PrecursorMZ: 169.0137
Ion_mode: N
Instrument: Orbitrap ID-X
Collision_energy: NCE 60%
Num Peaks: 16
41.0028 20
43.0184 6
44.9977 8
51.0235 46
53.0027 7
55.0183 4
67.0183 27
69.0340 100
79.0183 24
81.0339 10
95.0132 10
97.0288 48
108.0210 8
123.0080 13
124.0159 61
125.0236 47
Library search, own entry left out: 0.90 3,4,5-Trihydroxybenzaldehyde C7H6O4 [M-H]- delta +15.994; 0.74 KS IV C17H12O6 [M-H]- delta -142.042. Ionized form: [M-H]-. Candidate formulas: C5H8F2O2S (-1.9 ppm), C7H6O5 (-3.2 ppm), C8H7FOS (+4.8 ppm). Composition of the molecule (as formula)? C7H6O5. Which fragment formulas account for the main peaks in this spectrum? 125.0236 C6H5O3-, 124.0159 C6H4O3-, 123.0080 C6H3O3-, 97.0288 C5H5O2-, 79.0183 C5H3O-. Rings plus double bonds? 5. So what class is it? Benzene and substituted derivatives / Benzoic acids and derivatives. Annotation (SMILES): c1(O)cc(C(=O)O)cc(O)c1O. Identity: Gallic acid. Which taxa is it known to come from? Vitis vinifera, Camellia sinensis, Terminalia chebula, Rhodiola rosea and others.
